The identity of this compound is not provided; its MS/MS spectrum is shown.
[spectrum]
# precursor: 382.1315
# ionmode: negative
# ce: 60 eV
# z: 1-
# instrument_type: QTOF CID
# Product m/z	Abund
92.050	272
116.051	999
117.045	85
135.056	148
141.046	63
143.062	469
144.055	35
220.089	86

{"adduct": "[M-H]-", "neutral_mass": "383.1382", "precursor_ion": "C22H16N5O2-", "fragments": "220.089 C14H10N3-; 143.062 C9H7N2-; 135.056 C7H7N2O-; 117.045 C7H5N2-; 92.050 C6H6N-", "formula": "C22H17N5O2", "smiles": "NC(=O)c1ccc(NC(=O)c2cn(-c3ccccc3)nc2-c2cccnc2)cc1", "name": "N-(4-carbamoylphenyl)-1-phenyl-3-(pyridin-3-yl)-1H-pyrazole-4-carboxamide"}
